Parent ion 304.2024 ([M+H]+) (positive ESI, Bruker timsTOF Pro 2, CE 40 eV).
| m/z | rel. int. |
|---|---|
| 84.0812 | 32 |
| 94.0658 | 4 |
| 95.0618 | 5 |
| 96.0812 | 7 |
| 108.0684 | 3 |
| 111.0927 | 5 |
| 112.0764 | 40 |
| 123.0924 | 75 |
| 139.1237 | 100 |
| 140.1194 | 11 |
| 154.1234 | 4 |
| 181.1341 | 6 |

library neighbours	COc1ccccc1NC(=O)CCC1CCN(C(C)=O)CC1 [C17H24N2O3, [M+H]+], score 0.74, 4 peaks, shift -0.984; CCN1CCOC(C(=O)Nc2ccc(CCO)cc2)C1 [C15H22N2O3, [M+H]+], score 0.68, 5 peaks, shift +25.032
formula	C17H25N3O2
precursor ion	C17H26N3O2+
fragments	181.1341 C10H17N2O+, 139.1237 C8H15N2+, 123.0924 C7H11N2+, 112.0764 C6H10NO+, 96.0812 C6H10N+, 95.0618 C5H7N2+, 94.0658 C6H8N+, 84.0812 C5H10N+
diagnostic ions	84.0812 = tetrahydropyridinium (piperidine type)
rdbe	7
smiles	CCCC(=O)N1CCCC(C(=O)N(CC)c2ccncc2)C1
